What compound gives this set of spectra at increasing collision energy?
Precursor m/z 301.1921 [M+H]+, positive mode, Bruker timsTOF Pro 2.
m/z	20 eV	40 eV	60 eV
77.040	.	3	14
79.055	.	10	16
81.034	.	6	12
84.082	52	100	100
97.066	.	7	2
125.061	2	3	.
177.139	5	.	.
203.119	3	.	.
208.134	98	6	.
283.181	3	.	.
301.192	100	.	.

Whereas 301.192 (C18H25N2O2+) is the most intense fragment under gentle conditions, 84.082 (C5H10N+) prevails under harsh ones.
Question: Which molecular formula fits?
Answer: C18H24N2O2
Question: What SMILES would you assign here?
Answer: O=C(C1CC2CCC1O2)N1CCCC(Nc2ccccc2)C1
